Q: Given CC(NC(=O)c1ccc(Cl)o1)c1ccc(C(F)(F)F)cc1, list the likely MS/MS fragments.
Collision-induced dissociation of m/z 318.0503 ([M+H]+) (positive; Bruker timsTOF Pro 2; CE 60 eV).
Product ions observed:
strong (>30%): 128.9748 133.0459
medium (5-30%): 72.9843 104.0625 127.0361 153.0520
CCS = 169.4
